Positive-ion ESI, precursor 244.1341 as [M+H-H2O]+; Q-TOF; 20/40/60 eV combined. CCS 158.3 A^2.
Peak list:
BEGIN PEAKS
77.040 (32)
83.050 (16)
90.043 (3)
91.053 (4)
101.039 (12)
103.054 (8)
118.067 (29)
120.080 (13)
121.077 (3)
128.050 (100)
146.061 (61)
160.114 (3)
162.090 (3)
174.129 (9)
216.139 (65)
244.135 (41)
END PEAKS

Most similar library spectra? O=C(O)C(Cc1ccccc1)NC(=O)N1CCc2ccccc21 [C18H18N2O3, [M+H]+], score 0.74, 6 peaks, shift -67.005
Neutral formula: C15H19NO3
Fragmentation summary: 216.139 C14H18NO+; 146.061 C9H8NO+; 128.050 C9H6N+; 118.067 C8H8N+; 77.040 C6H5+
RDBE: 7
Deduced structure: CC(C)(CC(=O)O)CC(=O)N1CCc2ccccc21
